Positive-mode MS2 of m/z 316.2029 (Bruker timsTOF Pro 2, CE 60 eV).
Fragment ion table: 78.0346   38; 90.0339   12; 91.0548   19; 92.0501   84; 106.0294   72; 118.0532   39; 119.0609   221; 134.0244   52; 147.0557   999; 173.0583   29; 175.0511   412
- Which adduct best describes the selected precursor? [M+H]+
- What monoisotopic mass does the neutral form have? 315.1947
- Assigned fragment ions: 175.0511 C9H7N2O2+; 147.0557 C8H7N2O+; 119.0609 C7H7N2+; 118.0532 C7H6N2+; 92.0501 C6H6N+; 78.0346 C5H4N+
- Identify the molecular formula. C18H25N3O2
- Structure, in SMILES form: CN(C(=O)c1cn(C)nc1-c1ccoc1)C1CCC(C)(C)CC1
- Best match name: N-(4,4-dimethylcyclohexyl)-3-(furan-3-yl)-N,1-dimethyl-1H-pyrazole-4-carboxamide
